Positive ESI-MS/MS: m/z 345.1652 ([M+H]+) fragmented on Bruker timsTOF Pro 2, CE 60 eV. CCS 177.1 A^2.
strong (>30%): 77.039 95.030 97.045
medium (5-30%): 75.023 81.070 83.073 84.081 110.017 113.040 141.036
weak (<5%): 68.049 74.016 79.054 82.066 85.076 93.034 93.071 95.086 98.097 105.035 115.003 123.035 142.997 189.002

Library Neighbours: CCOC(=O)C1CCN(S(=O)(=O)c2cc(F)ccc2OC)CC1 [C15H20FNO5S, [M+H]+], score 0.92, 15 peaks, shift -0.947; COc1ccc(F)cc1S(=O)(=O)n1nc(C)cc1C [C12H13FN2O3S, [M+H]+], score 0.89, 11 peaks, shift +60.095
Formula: C16H25FN2O3S
Diagnostic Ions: 84.081 = tetrahydropyridinium (piperidine type), 77.039 = phenyl
Smiles: COc1ccc(F)cc1S(=O)(=O)NC1CC(C)(C)NC(C)(C)C1
